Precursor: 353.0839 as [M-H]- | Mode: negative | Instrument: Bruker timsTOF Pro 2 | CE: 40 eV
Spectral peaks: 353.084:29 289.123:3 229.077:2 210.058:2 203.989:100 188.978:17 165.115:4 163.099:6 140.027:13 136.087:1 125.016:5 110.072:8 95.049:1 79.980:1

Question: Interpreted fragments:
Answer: 203.989 C7H7ClNO2S-, 188.978 C7H6ClO2S-, 163.099 C8H11N4-, 125.016 C7H6Cl-, 110.072 C5H8N3-
Question: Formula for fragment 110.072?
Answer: C5H8N3-
Question: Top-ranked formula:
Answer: C15H19ClN4O2S
Question: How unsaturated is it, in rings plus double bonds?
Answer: 8
Question: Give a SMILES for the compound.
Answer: CCc1nc2n(n1)CC(NS(=O)(=O)c1cccc(Cl)c1C)CC2
